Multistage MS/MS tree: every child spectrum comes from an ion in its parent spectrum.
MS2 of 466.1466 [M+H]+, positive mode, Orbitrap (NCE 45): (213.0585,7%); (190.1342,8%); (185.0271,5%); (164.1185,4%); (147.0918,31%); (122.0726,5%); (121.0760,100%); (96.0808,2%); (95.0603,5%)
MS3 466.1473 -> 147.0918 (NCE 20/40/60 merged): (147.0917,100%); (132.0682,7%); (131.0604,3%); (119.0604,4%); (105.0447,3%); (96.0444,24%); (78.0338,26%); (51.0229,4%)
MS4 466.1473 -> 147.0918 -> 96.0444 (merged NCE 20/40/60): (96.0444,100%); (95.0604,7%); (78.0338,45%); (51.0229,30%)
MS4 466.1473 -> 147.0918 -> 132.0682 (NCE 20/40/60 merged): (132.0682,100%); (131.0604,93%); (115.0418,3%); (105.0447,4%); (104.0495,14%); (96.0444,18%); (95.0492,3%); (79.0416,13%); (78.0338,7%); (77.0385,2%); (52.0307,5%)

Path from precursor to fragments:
C21H28N3O5S2+ -(C12H17NO5S2)-> C9H11N2+ -(CH3)-> C8H8N2+
Q: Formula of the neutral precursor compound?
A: C21H27N3O5S2
Q: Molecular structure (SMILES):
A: S1(=O)(=O)CC(N2CCN(c3ccccn3)CC2)C(S(=O)(=O)c2ccc(OCC)cc2)C1
